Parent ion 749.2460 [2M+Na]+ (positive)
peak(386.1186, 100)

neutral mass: 363.1282
formula: C19H19F2NO4
precursor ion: C38H38F4N2NaO8+
instrument: Bruker timsTOF Pro 2
collision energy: 20 eV
ccs: 255.8
